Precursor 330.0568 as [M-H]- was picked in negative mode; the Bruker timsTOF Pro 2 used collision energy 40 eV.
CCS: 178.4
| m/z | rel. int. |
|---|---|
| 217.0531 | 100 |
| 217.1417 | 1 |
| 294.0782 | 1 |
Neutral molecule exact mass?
331.0636
Formula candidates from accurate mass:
C20H10FNO3 (-1.2 ppm), C15H11ClFN5O (+1.4 ppm), C9H13ClF3N5O3 (-5.5 ppm), C10H20Cl2N3O3P (+6.5 ppm); 80 CHNOPSFCl formulas within 10 ppm
So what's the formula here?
C15H11ClFN5O
Does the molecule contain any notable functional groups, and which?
amide; benzene ring; pyridine; aryl fluoride; aryl chloride
Write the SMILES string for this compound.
O=C(Nc1n[nH]c(Cc2cccc(F)c2)n1)c1ccncc1Cl
Exam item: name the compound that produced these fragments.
3-chloro-N-{5-[(3-fluorophenyl)methyl]-1H-1,2,4-triazol-3-yl}pyridine-4-carboxamide
